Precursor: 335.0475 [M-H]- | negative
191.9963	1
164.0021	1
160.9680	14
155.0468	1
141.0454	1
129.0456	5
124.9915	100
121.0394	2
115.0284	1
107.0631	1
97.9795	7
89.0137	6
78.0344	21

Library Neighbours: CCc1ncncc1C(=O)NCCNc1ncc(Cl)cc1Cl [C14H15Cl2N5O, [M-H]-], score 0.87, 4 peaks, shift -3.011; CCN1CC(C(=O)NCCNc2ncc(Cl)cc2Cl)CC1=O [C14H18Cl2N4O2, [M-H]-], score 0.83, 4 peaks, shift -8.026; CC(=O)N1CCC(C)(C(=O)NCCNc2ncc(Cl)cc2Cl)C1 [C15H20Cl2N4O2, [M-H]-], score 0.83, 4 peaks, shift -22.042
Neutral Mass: 336.0545
Formula: C15H14Cl2N4O
Groups: amide; pyridine; pyrrolidine; aryl chloride
Name: 3,5-dichloro-N-[1-(pyridine-3-carbonyl)pyrrolidin-3-yl]pyridin-2-amine
Smiles: O=C(c1cccnc1)N1CCC(Nc2ncc(Cl)cc2Cl)C1
Instrument: Bruker timsTOF Pro 2
Collision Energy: 60 eV
Ccs: 177.2
